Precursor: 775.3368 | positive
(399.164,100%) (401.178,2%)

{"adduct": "[2M+Na]+", "neutral_mass": "376.1747", "formula": "C18H24N4O5", "instrument": "Bruker timsTOF Pro 2", "collision_energy": "stepped 20/40/60 eV", "ccs": "260.6"}
